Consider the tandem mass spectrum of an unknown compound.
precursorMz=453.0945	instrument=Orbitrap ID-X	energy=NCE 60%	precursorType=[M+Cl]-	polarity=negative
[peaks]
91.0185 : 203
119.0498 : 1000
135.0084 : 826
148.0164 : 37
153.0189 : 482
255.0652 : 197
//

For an [M+Cl]- ion, the uncharged species has mass 453.0945 - 34.9694 = 418.1251 Da.
Candidate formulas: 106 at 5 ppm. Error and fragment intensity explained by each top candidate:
C18H14N10O3 +0.2 ppm, 100%
C22H23FO5S +0.2 ppm, 100%
C21H22O9 -3.1 ppm, 100%
Candidate C21H22O9 preferred (-3.1 ppm, RDBE 11); candidates such as C18H14N10O3 achieve the same coverage only with more heteroatom kinds.
Product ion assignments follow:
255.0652 C15H11O4-, loss of C6H11ClO5
148.0164 C8H4O3-, loss of C13H18ClO6
135.0084 C7H3O3-, loss of C14H19ClO6
119.0498 C8H7O-, loss of C13H15ClO8
91.0185 C6H3O-, loss of C15H19ClO8
Q: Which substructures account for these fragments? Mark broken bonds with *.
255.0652 *Oc1ccc(C2CC(=O)c3ccc(O)cc3O2)cc1
148.0164 *CC(=O)c1ccc(O)cc1O*
135.0084 *Oc1cc(O)ccc1C(*)=O
NP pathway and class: Shikimates and Phenylpropanoids > Flavonoids > Flavanones
Our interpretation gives Liquiritin (C21H22O9): O=C1CC(c2ccc(OC3OC(CO)C(O)C(O)C3O)cc2)Oc2cc(O)ccc21
